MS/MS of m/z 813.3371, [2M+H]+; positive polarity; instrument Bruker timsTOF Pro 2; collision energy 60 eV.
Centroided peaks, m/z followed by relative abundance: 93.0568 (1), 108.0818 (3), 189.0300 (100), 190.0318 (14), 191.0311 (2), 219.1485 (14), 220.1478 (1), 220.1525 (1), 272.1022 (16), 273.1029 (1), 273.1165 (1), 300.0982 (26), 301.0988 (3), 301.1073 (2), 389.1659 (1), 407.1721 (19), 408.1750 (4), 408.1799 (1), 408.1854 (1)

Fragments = 300.0982 C15H14N3O4+; 272.1022 C14H14N3O3+; 219.1485 C13H19N2O+; 189.0300 C9H5N2O3+; 108.0818 C7H10N+
Formula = C22H22N4O4
Groups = carboxylic acid; amide; benzene ring; piperidine; pyrazole
Smiles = CN(C(=O)C1CCN(C(=O)c2ccc3[nH]nc(C(=O)O)c3c2)CC1)c1ccccc1
